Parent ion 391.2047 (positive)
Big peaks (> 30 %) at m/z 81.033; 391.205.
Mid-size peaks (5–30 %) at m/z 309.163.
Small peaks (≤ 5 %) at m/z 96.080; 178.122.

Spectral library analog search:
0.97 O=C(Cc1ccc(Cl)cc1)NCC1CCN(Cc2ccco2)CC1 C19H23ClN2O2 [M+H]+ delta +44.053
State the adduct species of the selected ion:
[M+H]+
Neutral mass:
390.1977
MolecularFormula:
C21H30N2O3S
Can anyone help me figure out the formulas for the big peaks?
309.163 C16H25N2O2S+, 178.122 C11H16NO+, 96.080 C6H10N+, 81.033 C5H5O+
Anyone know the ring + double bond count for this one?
8
Which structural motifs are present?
tertiary amine; sulfonamide; benzene ring; piperidine; furan
Structural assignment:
c1coc(CN2CCC(CNS(=O)(=O)c3c(C)c(C)cc(C)c3C)CC2)c1
Which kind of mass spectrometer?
Orbitrap ID-X
Which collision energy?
20% (normalized)
